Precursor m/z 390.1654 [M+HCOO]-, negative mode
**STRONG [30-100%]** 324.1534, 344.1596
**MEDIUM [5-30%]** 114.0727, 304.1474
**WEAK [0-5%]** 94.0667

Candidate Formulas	C16H22F3N3O2 (+2.3 ppm), C21H25ClFN (+3.6 ppm), C11H29ClN5O3P (-7.1 ppm); 47 CHNOPSFCl formulas within 10 ppm
Formula	C16H22F3N3O2
Precursor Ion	C17H23F3N3O4-
Fragments	344.1596 C16H21F3N3O2-, 324.1534 C16H20F2N3O2-, 114.0727 C6H9FN-
Groups	amide; pyridine; morpholine; trifluoromethyl
Smiles	CCC(CNC(=O)c1cncc(N2CCOCC2)c1)CC(F)(F)F
Instrument	Bruker timsTOF Pro 2
Collision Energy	20 eV
Ccs	189.6
